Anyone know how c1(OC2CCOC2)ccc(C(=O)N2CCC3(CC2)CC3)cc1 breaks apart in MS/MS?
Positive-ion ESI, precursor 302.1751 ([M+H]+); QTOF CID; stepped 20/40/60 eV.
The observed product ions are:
strong (>30%): 121.029 191.070 302.176
medium (5-30%): 93.034
